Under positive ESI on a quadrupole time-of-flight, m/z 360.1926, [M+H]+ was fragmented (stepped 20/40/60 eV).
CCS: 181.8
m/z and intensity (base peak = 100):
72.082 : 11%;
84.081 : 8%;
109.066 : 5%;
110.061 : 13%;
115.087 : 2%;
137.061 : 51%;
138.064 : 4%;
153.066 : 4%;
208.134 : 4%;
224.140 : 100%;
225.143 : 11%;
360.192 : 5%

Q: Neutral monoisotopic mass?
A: 359.1845
Q: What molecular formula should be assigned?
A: C19H25N3O4
Q: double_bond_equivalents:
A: 9
Q: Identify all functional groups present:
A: methoxy; urea; benzene ring
Q: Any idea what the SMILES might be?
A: c1c(OC)ccc2c1OC(C)(C)CN(C(=O)NCCc1cc(C)no1)C2
